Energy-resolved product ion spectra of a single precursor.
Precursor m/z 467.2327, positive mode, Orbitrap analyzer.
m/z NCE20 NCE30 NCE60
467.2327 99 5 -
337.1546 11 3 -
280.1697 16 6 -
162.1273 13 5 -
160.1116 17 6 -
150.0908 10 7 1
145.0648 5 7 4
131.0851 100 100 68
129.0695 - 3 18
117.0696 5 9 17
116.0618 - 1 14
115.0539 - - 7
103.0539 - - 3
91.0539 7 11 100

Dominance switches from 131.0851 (C10H11+) to 91.0539 (C7H7+) across the collision energy range.
1. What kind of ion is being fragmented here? [M+H]+
2. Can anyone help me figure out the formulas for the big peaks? 337.1546 C20H21N2O3+; 280.1697 C19H22NO+; 162.1273 C11H16N+; 160.1116 C11H14N+; 131.0851 C10H11+; 129.0695 C10H9+; 117.0696 C9H9+; 116.0618 C9H8+
3. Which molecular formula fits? C30H30N2O3
4. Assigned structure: CN(C(=O)C1C2C3C=CC(C4C(=O)N(Cc5ccccc5)C(=O)C34)C12)C1CC(c2ccccc2)C1
